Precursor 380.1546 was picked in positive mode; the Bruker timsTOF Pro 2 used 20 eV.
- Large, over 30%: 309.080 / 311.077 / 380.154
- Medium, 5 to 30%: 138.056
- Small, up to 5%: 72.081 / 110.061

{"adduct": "[M+H]+", "formula": "C19H23ClFN3O2", "smiles": "CCc1nc(C)c(C(=O)NCC(c2c(F)cccc2Cl)N2CCCC2)o1"}
